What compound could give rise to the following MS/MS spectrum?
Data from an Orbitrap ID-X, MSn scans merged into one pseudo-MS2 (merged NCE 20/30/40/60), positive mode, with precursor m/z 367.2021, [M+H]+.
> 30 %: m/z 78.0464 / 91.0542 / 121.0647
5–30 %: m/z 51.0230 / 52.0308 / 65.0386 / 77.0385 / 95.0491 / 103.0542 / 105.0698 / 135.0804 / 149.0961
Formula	C22H26N2O3
Class	Benzene and substituted derivatives / Benzylethers
Smiles	c1(CCCOC(Cn2ccnc2)c2ccc(OC)cc2)ccc(OC)cc1
